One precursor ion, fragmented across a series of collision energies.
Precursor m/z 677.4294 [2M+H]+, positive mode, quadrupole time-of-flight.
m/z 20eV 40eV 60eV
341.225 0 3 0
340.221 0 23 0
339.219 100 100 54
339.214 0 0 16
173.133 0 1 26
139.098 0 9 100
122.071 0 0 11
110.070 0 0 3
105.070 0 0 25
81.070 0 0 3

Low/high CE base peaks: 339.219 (C20H27N4O+) / 139.098 (C6H11N4+).
MS2 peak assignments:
339.219 C20H27N4O+, 173.133 C13H17+, 139.098 C6H11N4+, 122.071 C6H8N3+, 105.070 C8H9+
Neutral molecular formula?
C20H26N4O
Structure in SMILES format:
Cc1ccccc1C1(C(=O)NCc2nnc3n2CCC3)CCCCC1
